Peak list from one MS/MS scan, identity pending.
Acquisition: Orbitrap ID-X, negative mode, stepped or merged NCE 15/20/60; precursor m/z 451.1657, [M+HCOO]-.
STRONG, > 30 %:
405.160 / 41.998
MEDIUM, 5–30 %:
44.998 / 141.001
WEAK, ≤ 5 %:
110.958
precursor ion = C20H27N4O6S-
neutral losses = CH2O2 (formic acid from the adduct) to 405.160
diagnostic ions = 41.998 = cyanate
formula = C19H26N4O4S
groups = amide; sulfone; tertiary amine; benzene ring; piperidine
smiles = CC1CCN(CCNC(=O)c2nc(CCS(=O)(=O)c3ccccc3)no2)CC1
name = 3-[2-(BENZENESULFONYL)ETHYL]-N-[2-(4-METHYLPIPERIDIN-1-YL)ETHYL]-1,2,4-OXADIAZOLE-5-CARBOXAMIDE
